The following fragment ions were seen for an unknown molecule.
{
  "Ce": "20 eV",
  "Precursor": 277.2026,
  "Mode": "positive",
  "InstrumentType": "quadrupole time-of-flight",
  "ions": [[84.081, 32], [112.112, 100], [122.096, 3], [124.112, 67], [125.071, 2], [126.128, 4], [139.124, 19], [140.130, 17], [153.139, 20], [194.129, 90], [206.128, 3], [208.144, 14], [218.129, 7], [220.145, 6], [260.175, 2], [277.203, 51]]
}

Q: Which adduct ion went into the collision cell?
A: [M+H]+
Q: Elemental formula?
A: C15H24N4O
Q: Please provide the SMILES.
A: CCc1cc(O)nc(CN(CC2CCCN2)C2CC2)n1
